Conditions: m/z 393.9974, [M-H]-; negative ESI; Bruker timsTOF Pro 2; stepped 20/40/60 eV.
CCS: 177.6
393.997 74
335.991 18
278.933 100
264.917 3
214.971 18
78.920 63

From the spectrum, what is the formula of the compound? C13H18BrNO6S. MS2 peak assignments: 335.991 C11H15BrNO4S-, 278.933 C8H8BrO4S-, 214.971 C8H8BrO2-, 78.920 Br-. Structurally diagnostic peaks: 78.920 = bromide. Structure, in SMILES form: COc1cc(S(=O)(=O)N(CC(=O)O)C(C)C)c(OC)cc1Br.
